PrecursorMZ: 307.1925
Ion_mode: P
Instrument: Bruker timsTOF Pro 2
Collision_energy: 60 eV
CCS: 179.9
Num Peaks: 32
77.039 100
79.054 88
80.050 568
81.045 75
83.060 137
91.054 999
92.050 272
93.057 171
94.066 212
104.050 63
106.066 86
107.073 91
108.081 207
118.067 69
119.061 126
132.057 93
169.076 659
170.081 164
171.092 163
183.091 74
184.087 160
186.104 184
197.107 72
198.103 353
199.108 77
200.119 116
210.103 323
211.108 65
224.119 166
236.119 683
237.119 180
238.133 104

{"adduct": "[M+H]+", "neutral_mass": "306.1844", "precursor_ion": "C19H23N4+", "fragments": "236.119 C15H14N3+, 198.103 C12H12N3+, 169.076 C11H9N2+, 91.054 C7H7+, 80.050 C5H6N+", "diagnostic_ions": "91.054 = benzyl/tropylium", "formula": "C19H22N4", "rdbe": "11", "groups": "tertiary amine; aniline nitrogen; benzene ring; piperazine; pyrrolidine; pyrimidine", "smiles": "c1ccc(Cc2nccc(N3CC4CC3CN4C3CC3)n2)cc1"}
